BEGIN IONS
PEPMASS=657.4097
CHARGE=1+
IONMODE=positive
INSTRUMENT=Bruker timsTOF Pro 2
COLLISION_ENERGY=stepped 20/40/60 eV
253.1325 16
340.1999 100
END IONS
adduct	[2M+Na]+
formula	C18H27N3O2
fragments	340.1999 C18H27N3NaO2+, 253.1325 C16H17N2O+
smiles	CC(C)N1CCC(Nc2ccccc2CN2CCOCC2)C1=O
